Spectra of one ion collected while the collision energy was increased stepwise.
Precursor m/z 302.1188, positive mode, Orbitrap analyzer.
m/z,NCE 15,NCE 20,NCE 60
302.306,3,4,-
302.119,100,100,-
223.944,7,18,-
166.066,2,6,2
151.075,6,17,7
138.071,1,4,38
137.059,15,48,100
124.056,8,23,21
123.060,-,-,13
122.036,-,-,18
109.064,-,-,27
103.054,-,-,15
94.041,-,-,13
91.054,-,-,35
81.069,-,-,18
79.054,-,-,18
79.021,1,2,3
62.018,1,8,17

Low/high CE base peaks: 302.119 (C17H17FNO3+) / 137.059 (C8H9O2+).
ADDUCT	[M+H]+
FRAGMENTS	151.075 C9H11O2+, 138.071 C8H9FN+, 137.059 C8H9O2+, 124.056 C7H7FN+, 122.036 C7H6O2+, 109.064 C7H9O+, 103.054 C8H7+, 94.041 C6H6O+
FORMULA	C17H16FNO3
SMILES	O(C)c1cccc2c1OC(C)C(=O)N(c1ccccc1F)C2
